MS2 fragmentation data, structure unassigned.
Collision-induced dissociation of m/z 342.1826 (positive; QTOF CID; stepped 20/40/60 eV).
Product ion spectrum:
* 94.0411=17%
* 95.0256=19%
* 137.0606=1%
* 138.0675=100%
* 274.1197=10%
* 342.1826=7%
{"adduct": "[M+H]+", "formula": "C19H23N3O3", "smiles": "COc1ccc2c(c1)OCCN(C(=O)c1ccnn1C1CCCC1)C2"}
